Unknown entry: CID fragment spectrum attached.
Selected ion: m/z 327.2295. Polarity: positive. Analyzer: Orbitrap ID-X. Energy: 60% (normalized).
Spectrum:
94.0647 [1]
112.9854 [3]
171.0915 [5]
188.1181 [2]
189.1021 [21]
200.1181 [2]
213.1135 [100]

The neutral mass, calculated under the [M+H]+ assumption, is 327.2295 - 1.0073 = 326.2222 Da.
Entry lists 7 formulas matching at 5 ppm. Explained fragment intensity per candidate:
C18H26N6 +1.0 ppm, 82%
C14H31FN2O5 +1.6 ppm, 75%
C10H30N8O2S +3.0 ppm, 80%
C17H31ClN4 -4.6 ppm, 16%
Equal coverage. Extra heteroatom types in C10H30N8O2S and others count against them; C18H26N6 stands (+1.0 ppm, RDBE 9).
Candidate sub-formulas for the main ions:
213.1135 C12H13N4+, loss of C6H14N2
171.0915 C11H11N2+, loss of C7H16N4
Q: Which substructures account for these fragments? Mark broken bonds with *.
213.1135 *N=C(*)Nc1nc(C)c2cc(CC)ccc2n1
171.0915 *c1nc(C)c2cc(CC)ccc2n1
Solution: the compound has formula C18H26N6 and SMILES CCCCN1CN=C(Nc2nc(C)c3cc(CC)ccc3n2)NC1.
